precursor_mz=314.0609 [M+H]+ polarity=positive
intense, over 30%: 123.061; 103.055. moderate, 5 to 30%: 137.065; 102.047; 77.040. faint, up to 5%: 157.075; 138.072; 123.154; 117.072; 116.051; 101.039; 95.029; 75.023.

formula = C12H12FN3O4S
rdbe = 8
smiles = S(=O)(=O)(NCCc1ccccc1F)c1[nH]ncc1C(=O)O
name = 5-{[2-(2-fluorophenyl)ethyl]sulfamoyl}-1H-pyrazole-4-carboxylic acid
instrument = Bruker timsTOF Pro 2
collision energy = 40 eV
ccs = 226.9
